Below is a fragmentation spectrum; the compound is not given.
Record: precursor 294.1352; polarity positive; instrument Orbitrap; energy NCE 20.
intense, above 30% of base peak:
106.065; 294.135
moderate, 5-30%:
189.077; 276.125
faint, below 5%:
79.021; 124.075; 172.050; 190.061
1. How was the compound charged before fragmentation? [M+H]+
2. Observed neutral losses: H2O (water) to 276.125
3. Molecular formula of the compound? C16H15N5O
4. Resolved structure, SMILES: CC(NC(=O)c1cnn(-c2ccccc2)n1)c1ccccn1
